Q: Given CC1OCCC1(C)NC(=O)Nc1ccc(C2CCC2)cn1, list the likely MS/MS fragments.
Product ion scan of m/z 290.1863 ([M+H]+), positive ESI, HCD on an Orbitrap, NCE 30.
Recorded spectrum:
strong (>30%): 99.080 149.107 175.087 192.113 290.187
medium (5-30%): 43.018 116.107 121.076
